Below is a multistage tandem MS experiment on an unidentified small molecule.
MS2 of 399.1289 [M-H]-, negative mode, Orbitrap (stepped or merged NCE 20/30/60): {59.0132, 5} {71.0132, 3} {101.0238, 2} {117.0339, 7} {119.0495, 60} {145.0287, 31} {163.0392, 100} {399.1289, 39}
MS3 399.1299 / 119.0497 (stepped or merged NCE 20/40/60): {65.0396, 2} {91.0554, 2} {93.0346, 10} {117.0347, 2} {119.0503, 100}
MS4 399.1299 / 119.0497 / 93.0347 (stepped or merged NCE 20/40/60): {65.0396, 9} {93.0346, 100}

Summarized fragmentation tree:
C18H23O10-, minus C10H16O9 gives C8H7O-, minus C2H2 gives C6H5O-
Question: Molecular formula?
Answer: C18H24O10
Question: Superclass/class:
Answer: Lipids and lipid-like molecules / Glycerolipids
Question: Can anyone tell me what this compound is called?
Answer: Regaloside A
Question: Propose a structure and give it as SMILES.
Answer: O=C(C=Cc1ccc(O)cc1)OCC(O)COC1OC(CO)C(O)C(O)C1O
